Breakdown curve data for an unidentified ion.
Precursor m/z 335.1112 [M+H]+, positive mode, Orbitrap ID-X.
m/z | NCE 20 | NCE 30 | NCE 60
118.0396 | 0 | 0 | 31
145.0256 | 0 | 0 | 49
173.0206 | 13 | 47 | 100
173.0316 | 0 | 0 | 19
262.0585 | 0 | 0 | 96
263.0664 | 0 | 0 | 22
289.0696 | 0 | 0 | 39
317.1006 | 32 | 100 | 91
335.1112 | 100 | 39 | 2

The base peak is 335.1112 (C16H14F3N4O+) when the collision energy is low and 173.0206 (C8H4F3O+) when it is high.
Molecular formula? C16H13F3N4O. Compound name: N-{2-ETHYL-[1,2,4]TRIAZOLO[1,5-A]PYRIDIN-8-YL}-4-(TRIFLUOROMETHYL)BENZAMIDE. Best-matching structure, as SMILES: CCc1nc2c(NC(=O)c3ccc(C(F)(F)F)cc3)cccn2n1.
